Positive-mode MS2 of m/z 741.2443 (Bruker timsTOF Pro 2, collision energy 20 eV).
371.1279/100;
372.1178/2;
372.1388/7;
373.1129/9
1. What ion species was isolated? [2M+H]+
2. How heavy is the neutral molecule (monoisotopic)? 370.1199
3. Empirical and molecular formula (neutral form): C16H22N2O6S
